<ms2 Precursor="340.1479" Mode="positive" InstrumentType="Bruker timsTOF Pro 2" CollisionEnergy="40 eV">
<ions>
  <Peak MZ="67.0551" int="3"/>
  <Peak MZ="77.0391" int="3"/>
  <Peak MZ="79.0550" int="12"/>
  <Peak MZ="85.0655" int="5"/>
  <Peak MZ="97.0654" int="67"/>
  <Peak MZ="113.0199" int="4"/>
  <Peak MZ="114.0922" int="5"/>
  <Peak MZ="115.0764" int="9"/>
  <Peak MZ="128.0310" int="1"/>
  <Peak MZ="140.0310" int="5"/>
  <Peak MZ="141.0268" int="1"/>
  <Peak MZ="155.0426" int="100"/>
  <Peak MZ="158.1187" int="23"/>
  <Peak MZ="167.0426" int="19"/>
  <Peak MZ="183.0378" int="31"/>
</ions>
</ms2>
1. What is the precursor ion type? [M+H]+
2. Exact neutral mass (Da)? 339.1394
3. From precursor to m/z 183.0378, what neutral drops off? C8H15NO2
4. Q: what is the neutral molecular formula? C16H19F2N3O3
5. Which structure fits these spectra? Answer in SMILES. C1COCCC1(CO)N(C)Cc1nc(-c2ccc(F)c(F)c2)no1
